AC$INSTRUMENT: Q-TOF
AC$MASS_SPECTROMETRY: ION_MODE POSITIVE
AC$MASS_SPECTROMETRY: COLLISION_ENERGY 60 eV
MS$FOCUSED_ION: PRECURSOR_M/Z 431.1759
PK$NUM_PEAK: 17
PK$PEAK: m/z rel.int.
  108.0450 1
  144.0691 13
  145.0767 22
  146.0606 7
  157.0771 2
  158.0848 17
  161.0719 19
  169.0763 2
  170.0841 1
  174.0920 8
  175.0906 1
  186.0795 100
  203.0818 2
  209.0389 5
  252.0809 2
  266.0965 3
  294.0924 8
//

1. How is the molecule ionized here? [M+H]+
2. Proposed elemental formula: C21H26N4O4S
3. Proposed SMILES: CCOc1ccc(NC(=O)CCc2nc3cc(S(=O)(=O)N(C)C)ccc3n2C)cc1
